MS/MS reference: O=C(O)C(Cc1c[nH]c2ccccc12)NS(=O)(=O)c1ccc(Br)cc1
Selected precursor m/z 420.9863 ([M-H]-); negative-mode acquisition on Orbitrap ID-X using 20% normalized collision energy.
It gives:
- >30%: 218.910 [C6H4BrO2S-]
- 5-30%: 186.055 [C11H8NO2-]	233.921	420.984 [C17H14BrN2O4S-]
- <5%: 142.065 [C10H8N-]
